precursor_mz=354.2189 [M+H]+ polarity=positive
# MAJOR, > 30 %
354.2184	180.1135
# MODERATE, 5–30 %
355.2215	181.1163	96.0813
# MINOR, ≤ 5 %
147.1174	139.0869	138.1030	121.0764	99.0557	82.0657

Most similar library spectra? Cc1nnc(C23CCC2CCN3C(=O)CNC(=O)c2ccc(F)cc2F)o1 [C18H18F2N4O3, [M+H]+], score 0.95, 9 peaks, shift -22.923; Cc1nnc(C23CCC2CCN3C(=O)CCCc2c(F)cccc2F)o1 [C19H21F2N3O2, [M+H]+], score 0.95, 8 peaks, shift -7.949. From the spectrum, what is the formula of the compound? C21H27N3O2. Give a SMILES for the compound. Cc1nnc(C23CCC2CCN3C(=O)Cc2ccc(C(C)(C)C)cc2)o1. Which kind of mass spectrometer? Bruker timsTOF Pro 2. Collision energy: 20 eV. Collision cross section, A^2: 192.1.
